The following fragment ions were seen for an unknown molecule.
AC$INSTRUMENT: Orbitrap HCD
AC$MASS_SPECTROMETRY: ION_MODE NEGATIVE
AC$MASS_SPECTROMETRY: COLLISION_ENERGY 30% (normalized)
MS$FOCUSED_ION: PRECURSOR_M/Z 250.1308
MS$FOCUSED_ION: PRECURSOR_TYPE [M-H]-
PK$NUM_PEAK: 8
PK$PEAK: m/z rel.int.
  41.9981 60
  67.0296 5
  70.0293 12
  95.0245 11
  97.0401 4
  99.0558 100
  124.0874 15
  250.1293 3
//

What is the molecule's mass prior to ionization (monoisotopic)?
251.1382
What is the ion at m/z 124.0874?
C6H10N3-
The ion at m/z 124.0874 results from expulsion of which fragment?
C5H6N2O2
Write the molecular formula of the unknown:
C11H17N5O2
What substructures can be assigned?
lactam; urea; piperazine; pyrazole
Q: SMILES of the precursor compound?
CCc1nn(C)cc1NC(=O)N1CCNC(=O)C1
